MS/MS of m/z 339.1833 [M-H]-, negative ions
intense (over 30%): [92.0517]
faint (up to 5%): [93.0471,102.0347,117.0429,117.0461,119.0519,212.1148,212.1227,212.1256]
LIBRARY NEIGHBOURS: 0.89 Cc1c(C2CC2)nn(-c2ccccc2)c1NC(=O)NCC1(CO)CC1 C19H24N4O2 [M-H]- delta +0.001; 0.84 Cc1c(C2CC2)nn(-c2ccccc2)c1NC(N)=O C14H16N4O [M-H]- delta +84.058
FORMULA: C19H24N4O2
FRAGMENTS: 92.0517 C6H6N-
NAME: 1-(3-cyclopropyl-4-methyl-1-phenyl-1H-pyrazol-5-yl)-3-[(1-hydroxycyclobutyl)methyl]urea
SMILES: Cc1c(C2CC2)nn(-c2ccccc2)c1NC(=O)NCC1(O)CCC1
INSTRUMENT: Bruker timsTOF Pro 2
COLLISION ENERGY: 60 eV
CCS: 190.9
